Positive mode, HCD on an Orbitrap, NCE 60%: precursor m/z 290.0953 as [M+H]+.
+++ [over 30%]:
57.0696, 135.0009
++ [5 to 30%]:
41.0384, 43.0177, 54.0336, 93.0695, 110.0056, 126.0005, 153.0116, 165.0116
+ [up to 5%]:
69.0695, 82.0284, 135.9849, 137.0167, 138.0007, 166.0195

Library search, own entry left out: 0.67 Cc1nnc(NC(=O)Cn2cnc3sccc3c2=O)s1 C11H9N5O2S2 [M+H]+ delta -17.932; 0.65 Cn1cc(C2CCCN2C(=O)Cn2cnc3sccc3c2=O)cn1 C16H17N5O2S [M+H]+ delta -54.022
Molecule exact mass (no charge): 289.0885
Which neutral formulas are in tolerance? C12H17FNO4P (+0.3 ppm), C11H19ClF3NS (+0.5 ppm), C14H15N3O2S (-1.6 ppm), C10H18ClF2NO4 (-4.2 ppm); 19 CHNOPSFCl formulas within 5 ppm
Top-ranked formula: C14H15N3O2S
Can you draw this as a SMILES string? CC(C)(C)c1cc(Cn2cnc3sccc3c2=O)no1
